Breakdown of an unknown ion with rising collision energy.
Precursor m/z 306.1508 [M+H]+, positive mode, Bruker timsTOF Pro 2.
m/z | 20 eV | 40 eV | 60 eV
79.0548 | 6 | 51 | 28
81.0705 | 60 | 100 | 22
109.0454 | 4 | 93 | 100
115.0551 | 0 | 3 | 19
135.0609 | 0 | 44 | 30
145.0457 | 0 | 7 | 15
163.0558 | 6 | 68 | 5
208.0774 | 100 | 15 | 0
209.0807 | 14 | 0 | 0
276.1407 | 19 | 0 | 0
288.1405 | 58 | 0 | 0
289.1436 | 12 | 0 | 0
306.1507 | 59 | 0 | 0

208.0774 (C11H11FNO2+) dominates at low energy and 109.0454 (C7H6F+) at high energy.
Assigned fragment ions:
288.1405 C17H19FNO2+, 276.1407 C16H19FNO2+, 208.0774 C11H11FNO2+, 163.0558 C10H8FO+, 145.0457 C10H6F+, 135.0609 C9H8F+, 109.0454 C7H6F+, 81.0705 C6H9+
Give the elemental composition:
C17H20FNO3
Report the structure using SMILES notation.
O=C1CC(Cc2ccc(F)cc2)C(=O)N1CCC1CCCO1
